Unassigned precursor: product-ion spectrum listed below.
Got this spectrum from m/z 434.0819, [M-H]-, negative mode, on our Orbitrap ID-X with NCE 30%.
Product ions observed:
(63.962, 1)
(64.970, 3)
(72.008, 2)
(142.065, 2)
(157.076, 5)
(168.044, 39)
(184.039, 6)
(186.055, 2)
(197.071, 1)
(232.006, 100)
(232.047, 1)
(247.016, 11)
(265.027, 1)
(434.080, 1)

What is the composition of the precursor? C22H16N3O5S-
Molecular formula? C22H17N3O5S
Compound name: N-[(2-oxo-1,2-dihydrobenzo[cd]indol-6-yl)sulfonyl]tryptophan
Top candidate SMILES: c12cccc3c(S(=O)(=O)NC(Cc4c[nH]c5ccccc45)C(=O)O)ccc(c13)NC2=O
